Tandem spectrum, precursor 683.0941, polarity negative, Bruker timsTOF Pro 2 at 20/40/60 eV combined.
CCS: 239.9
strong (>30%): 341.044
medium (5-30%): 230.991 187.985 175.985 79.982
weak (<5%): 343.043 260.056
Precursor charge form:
[2M-H]-
Molecular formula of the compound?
C14H15FN2O3S2
Structural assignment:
NS(=O)(=O)c1ccc(CCNC(=O)Cc2cccc(F)c2)s1
Assigned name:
2-(3-fluorophenyl)-N-[2-(5-sulfamoylthiophen-2-yl)ethyl]acetamide
